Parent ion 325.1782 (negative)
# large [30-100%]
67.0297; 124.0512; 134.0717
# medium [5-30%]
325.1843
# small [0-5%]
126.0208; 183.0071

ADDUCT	[M-H]-
FORMULA	C17H22N6O
PRECURSOR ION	C17H21N6O-
FRAGMENTS	134.0717 C7H8N3-; 124.0512 C5H6N3O-; 67.0297 C3H3N2-
SMILES	CNC(=O)c1ccn(C2CCCN(c3ccnc(C4CC4)n3)C2)n1
INSTRUMENT	Bruker timsTOF Pro 2
COLLISION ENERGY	40 eV
CCS	183.4
